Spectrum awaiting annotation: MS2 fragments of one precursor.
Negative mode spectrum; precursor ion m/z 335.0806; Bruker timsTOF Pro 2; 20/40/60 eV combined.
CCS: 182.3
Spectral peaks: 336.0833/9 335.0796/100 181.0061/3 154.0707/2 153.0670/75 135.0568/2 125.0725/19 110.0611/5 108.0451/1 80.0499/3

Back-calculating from [M-H]-, 335.0806 + 1.0073 yields a neutral mass of 336.0879 Da.
Taking C16H17ClN2O4 from the 96 candidates at 10 ppm (+0.6 ppm error, RDBE 9).
Proposed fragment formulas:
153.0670 C7H9N2O2-, loss of C9H7ClO2
125.0725 C6H9N2O-, loss of C10H7ClO3
110.0611 C6H8NO-, loss of C10H8ClNO3
80.0499 C5H6N-, loss of C11H10ClNO4
Cleaved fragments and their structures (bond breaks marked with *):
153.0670 *NC(=O)c1ncoc1C(C)C
110.0611 *c1ncoc1C(C)C
So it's CC(C)c1ocnc1C(=O)NC(CC(=O)O)c1ccc(Cl)cc1, which fits C16H17ClN2O4.
